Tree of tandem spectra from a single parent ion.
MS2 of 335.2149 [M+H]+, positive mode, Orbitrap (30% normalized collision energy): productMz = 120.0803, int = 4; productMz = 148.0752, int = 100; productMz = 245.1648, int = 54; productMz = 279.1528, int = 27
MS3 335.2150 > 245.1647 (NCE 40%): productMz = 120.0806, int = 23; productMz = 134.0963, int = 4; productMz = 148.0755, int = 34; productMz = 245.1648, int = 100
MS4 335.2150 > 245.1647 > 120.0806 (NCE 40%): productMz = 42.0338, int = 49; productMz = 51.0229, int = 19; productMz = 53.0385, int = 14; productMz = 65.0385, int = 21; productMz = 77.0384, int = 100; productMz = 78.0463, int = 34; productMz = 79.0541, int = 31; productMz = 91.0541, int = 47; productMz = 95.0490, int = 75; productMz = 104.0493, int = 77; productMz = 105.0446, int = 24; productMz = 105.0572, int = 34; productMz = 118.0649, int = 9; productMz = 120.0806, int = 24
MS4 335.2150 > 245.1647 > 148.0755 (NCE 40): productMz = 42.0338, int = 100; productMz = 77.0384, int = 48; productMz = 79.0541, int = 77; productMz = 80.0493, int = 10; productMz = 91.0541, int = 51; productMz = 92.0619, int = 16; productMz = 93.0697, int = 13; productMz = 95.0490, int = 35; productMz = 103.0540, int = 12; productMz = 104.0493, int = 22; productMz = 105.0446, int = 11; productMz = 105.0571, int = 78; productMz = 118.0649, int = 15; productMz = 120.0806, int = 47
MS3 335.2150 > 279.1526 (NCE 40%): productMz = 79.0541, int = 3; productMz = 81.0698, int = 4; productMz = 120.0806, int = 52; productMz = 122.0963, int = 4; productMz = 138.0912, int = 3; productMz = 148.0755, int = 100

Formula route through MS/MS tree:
C19H31N2OS+ -(C4H10S)-> C15H21N2O+ -(C7H11NO)-> C8H10N+
C19H31N2OS+ -(C4H10S)-> C15H21N2O+ -(C6H11N)-> C9H10NO+
C19H31N2OS+ -(C4H8)-> C15H23N2OS+
Which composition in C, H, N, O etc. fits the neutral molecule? C19H30N2OS
What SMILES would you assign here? CN(C)c1cccc(C(=O)N2CCCCC2CSC(C)(C)C)c1
